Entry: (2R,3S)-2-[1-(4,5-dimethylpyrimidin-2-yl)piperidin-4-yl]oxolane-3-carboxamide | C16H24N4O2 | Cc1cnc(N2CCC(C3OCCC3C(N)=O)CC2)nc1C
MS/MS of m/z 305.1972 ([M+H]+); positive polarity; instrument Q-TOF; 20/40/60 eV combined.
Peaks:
Tall (>30%)	136.088 [C7H10N3+] 305.198 [C16H25N4O2+]
Medium (5-30%)	107.061 [C6H7N2+] 150.103 [C8H12N3+] 288.171 [C16H22N3O2+]
Short (<5%)	124.087 [C6H10N3+] 162.103 [C9H12N3+] 202.134 [C12H16N3+]
Collision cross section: 170.3
